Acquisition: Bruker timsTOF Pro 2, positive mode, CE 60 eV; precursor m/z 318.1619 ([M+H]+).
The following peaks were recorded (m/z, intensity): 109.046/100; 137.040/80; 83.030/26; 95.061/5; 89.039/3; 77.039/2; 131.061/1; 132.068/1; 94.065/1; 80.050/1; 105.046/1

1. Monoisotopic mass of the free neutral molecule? 317.1540
2. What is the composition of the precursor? C17H21FN3O2+
3. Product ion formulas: 137.040 C8H6FO+, 109.046 C7H6F+
4. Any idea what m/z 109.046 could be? C7H6F+
5. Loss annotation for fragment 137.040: C9H15N3O
6. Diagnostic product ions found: 109.046 = fluorobenzyl
7. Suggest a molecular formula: C17H20FN3O2
8. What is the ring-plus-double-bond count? 9
9. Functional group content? amide; alcohol; benzene ring; pyrrolidine; pyrazole; aryl fluoride
10. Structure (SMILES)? Cc1cccc(C(=O)N2CC(CO)C(c3cnn(C)c3)C2)c1F
